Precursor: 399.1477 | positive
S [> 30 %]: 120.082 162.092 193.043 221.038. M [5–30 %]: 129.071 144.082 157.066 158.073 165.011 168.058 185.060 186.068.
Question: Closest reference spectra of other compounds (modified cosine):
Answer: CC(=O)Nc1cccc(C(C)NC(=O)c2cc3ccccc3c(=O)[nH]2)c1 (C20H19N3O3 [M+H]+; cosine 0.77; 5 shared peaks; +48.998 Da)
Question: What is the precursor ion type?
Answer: [M+H]+
Question: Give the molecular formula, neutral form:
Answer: C22H23ClN2O3
Question: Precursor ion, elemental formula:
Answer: C22H24ClN2O3+
Question: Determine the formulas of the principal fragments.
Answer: 193.043 C11H10ClO+; 162.092 C10H12NO+; 120.082 C8H10N+
Question: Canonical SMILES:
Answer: CC(=O)Nc1ccc(CCNC(=O)C2CC23CCOc2ccc(Cl)cc23)cc1
Question: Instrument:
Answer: Bruker timsTOF Pro 2
Question: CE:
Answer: 40 eV
Question: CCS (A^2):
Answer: 191.9
